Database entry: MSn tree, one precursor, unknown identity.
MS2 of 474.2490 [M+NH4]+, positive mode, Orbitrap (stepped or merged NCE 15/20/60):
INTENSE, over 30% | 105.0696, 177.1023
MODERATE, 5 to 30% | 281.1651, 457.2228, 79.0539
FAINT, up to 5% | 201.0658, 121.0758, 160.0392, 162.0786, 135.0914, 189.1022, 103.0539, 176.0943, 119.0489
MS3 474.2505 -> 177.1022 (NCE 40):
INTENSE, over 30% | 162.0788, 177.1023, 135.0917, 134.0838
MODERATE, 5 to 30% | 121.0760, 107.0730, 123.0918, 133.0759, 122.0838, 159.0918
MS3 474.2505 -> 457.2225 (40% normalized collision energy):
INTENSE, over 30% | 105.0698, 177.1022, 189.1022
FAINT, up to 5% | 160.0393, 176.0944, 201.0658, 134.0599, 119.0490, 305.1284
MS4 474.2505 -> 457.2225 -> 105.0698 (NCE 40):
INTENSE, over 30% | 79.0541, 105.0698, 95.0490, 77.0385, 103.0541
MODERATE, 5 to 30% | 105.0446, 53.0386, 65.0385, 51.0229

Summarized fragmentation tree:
C27H32N5O3+ -(C17H19N3O2)-> C10H13N2O+
C27H32N5O3+ -(H3N)-> C27H29N4O3+ -(C19H20N4O3)-> C8H9+
- Give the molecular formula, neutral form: C27H28N4O3
- Elucidated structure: Cc1ccc(CNC(=O)c2cccc(CNC(=O)Nc3ccc4c(c3)CCC(=O)N4C)c2)cc1
